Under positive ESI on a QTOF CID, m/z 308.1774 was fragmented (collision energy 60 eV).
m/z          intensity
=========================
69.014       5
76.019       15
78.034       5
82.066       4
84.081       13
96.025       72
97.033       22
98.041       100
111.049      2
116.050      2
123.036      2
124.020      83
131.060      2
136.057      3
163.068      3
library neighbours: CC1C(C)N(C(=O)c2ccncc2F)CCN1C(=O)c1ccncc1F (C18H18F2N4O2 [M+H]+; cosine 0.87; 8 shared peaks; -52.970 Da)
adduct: [M+H]+
neutral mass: 307.1696
formula: C16H22FN3O2
precursor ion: C16H23FN3O2+
diagnostic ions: 84.081 = tetrahydropyridinium (piperidine type)
smiles: CC(C)N(C)C(=O)C1CCCN(C(=O)c2ccncc2F)C1
